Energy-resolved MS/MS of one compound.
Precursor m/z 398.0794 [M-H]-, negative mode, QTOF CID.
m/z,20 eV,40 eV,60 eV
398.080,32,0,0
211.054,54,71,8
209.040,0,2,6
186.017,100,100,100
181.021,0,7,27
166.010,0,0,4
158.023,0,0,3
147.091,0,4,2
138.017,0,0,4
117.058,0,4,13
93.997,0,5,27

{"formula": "C17H16F3N3O3S", "smiles": "CNS(=O)(=O)c1ccc2c(c1)N(C(=O)Cc1cccc(C(F)(F)F)n1)CC2"}
